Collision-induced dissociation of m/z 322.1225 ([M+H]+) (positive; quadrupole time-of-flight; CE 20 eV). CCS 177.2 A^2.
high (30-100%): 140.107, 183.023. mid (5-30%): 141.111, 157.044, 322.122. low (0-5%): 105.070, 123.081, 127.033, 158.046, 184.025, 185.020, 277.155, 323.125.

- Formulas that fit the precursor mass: C15H19N3O3S (+1.6 ppm), C11H18F2N5O2P (-4.3 ppm), C16H12FN7 (+4.4 ppm), C12H21Cl2N5O (+9.1 ppm); 51 CHNOPSFCl formulas within 10 ppm
- Anyone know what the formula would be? C15H19N3O3S
- Candidate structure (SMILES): O=C(NCC1CC2OC1C1CC21)Nc1nc2c(s1)COCC2
